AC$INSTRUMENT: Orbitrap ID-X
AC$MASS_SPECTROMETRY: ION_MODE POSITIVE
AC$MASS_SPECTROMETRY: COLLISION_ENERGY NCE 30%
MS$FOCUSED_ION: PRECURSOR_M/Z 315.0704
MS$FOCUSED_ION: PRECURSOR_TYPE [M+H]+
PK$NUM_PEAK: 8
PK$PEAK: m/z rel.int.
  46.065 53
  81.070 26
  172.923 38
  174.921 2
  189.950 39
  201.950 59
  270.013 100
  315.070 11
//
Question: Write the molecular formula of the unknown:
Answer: C13H19BrN2O2
Question: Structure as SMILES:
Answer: CN(C)C1(CNC(=O)c2ccc(Br)o2)CCCC1
